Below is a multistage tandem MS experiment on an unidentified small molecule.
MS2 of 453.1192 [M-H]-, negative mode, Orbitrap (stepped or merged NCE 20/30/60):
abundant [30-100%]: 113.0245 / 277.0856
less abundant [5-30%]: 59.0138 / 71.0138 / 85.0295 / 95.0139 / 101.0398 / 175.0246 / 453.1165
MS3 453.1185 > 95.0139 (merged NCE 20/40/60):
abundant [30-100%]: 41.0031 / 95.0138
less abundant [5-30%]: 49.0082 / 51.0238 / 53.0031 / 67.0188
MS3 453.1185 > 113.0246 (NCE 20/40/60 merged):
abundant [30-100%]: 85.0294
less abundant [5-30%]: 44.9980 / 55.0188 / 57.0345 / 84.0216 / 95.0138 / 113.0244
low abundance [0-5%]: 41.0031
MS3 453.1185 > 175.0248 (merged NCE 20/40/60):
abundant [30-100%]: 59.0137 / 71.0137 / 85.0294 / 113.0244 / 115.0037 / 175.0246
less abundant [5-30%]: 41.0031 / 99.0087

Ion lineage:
C24H21O9- -(C19H18O7)-> C5H3O2-
C24H21O9- -(C19H16O6)-> C5H5O3-
C24H21O9- -(C18H14O3)-> C6H7O6-
Q: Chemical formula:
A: C24H22O9
Q: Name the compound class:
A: Benzenoids > Benzene and substituted derivatives > Terphenyls
Q: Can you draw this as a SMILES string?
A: O=C(O)C1OC(Oc2c(-c3ccccc3)cc(O)c(-c3ccccc3)c2O)C(O)C(O)C1O
Q: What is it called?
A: Echoside C
